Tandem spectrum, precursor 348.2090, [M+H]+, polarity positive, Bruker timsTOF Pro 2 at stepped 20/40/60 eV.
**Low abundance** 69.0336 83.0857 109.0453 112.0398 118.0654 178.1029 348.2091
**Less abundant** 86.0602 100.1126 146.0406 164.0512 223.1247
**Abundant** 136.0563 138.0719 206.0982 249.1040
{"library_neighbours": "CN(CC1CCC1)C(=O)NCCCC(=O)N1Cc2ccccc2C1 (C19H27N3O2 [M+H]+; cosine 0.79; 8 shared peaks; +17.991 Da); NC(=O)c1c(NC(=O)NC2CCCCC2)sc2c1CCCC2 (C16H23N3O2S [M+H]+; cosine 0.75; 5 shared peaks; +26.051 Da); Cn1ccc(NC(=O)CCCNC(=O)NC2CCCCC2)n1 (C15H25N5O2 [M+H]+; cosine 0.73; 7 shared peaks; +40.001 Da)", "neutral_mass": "347.2009", "formula": "C19H26FN3O2", "rdbe": "8", "smiles": "O=C(NCCCC(=O)N1CCc2cc(F)ccc21)NC1CCCCC1"}
